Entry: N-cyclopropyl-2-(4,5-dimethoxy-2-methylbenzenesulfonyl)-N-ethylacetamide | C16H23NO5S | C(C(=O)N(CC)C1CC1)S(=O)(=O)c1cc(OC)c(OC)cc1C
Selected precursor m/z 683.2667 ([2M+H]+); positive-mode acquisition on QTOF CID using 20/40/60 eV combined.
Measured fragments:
Mz: [86.0968,112.0771,137.0594,152.0837,154.0884,165.0914,167.0708,190.0534,278.1737,342.1372]
ab: [26,3,2,46,3,14,3,4,2,100]
ann: ["C5H12N+","C6H10NO+","C8H9O2+","C9H12O2+",null,null,null,"C7H12NO3S+",null,"C16H24NO5S+"]
